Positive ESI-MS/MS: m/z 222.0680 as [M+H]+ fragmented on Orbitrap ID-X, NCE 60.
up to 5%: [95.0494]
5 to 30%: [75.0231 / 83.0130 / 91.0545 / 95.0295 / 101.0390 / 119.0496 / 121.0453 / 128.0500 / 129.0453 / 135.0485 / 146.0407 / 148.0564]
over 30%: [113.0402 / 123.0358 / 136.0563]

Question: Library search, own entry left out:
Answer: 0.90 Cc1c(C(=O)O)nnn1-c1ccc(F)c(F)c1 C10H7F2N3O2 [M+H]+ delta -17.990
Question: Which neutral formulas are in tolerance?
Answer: C12H12ClNO (-0.1 ppm), C11H12NO2P (+0.7 ppm), C10H8FN3O2 (+3.0 ppm); 6 CHNOPSFCl formulas within 5 ppm
Question: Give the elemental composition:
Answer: C10H8FN3O2
Question: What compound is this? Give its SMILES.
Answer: Cc1c(C(=O)O)nnn1-c1ccc(F)cc1
